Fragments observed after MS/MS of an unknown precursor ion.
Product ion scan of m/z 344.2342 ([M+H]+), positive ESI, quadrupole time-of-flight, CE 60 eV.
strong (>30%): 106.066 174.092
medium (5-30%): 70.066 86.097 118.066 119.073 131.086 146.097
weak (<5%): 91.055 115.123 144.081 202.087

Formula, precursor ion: C20H30N3O2+. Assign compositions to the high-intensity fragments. 174.092 C11H12NO+; 146.097 C10H12N+; 131.086 C10H11+; 119.073 C8H9N+; 118.066 C8H8N+; 106.066 C7H8N+; 86.097 C5H12N+; 70.066 C4H8N+. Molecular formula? C20H29N3O2. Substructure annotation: amide; lactam; tertiary amine; benzene ring; pyrrolidine. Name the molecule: 1-(4-{2-[3-(diethylamino)pyrrolidin-1-yl]-2-oxoethyl}phenyl)pyrrolidin-2-one. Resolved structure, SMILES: CCN(CC)C1CCN(C(=O)Cc2ccc(N3CCCC3=O)cc2)C1.
